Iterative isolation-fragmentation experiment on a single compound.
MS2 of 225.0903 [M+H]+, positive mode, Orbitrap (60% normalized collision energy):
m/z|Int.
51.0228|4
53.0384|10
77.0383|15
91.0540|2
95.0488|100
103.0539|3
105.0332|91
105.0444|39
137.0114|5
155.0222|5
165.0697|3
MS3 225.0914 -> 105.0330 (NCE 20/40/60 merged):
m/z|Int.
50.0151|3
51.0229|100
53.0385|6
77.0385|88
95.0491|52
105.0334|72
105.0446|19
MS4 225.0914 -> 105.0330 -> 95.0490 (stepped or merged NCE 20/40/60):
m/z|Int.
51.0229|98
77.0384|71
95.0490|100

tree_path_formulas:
C15H13O2+ -(C8H8O)-> C7H5O+
FORMULA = C15H12O2
SMILES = C(=O)(C=Cc1ccccc1O)c1ccccc1
NAME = 2-Hydroxychalcone
